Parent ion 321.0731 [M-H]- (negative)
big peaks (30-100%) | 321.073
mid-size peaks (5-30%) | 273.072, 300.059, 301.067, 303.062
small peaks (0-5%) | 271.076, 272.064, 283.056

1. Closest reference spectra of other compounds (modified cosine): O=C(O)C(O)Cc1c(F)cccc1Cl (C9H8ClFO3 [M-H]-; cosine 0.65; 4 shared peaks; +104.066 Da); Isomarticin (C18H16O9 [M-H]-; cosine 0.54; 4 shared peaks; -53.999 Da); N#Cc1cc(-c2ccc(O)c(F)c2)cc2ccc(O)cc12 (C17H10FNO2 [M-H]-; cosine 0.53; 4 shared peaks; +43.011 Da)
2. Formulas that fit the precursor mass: C20H12F2O2 (-0.5 ppm), C15H18N2O2S2 (-1.8 ppm), C9H17F3N2O5S (-2.0 ppm), C10H18F4N2OS2 (+2.2 ppm), C16H19O3PS (+3.5 ppm); 44 CHNOPSFCl formulas within 5 ppm
3. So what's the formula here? C20H12F2O2
4. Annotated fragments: 303.062 C20H9F2O-; 301.067 C20H10FO2-; 283.056 C20H8FO-; 273.072 C19H10FO-
5. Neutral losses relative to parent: H2O (water) to 303.062; FH (hydrogen fluoride) to 301.067
6. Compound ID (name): (S)-3,3'-Difluoro-[1,1'-binaphthalene]-2,2'-diol
7. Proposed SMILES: Oc1c(F)cc2ccccc2c1-c1c(O)c(F)cc2ccccc12
8. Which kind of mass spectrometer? Orbitrap ID-X
9. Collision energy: NCE 20/60 merged
